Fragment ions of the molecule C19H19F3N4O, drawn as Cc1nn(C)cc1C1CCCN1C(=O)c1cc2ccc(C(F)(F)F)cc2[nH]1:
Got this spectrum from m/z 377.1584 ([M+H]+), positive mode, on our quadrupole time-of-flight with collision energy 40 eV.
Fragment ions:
+++ (> 30 %) at m/z 166.134 [C9H16N3+] / 212.032 [C10H5F3NO+].
++ (5–30 %) at m/z 70.066 [C4H8N+] / 97.077 [C5H9N2+] / 149.108 [C9H13N2+] / 184.038 [C9H5F3N+] / 192.026 [C10H4F2NO+] / 261.084 [C14H11F2N2O+].
+ (≤ 5 %) at m/z 157.026 / 238.085.
